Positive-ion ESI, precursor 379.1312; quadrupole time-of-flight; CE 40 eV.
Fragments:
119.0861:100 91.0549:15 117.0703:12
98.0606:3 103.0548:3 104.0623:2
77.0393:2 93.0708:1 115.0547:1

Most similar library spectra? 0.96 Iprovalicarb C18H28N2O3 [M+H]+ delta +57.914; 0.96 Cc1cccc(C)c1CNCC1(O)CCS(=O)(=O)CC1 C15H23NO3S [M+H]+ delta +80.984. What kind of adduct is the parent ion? [M+H]+. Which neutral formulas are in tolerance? C16H21F3N2O3S (+3.8 ppm), C15H29ClF2O2S2 (-7.0 ppm), C16H27O6PS (-7.1 ppm); 130 CHNOPSFCl formulas within 10 ppm. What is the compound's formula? C16H21F3N2O3S. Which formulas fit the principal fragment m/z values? 117.0703 C9H9+, 98.0606 C5H8NO+. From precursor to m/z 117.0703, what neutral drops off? C7H13F3N2O3S. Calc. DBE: 6. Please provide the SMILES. N(CCc1ccc(C)cc1)(CC(F)(F)F)C(=O)C1CCN(C)S1(=O)=O.
